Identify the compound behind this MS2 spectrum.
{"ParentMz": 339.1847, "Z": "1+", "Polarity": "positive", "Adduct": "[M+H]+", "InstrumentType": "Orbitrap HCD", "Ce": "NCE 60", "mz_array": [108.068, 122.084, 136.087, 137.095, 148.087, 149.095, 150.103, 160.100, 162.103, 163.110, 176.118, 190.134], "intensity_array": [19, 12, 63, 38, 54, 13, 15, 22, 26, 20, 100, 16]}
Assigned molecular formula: C16H26N4O2S. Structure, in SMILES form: Cc1ncnc(N2CCC(S(=O)(=O)N3CCCCC3)CC2)c1C.
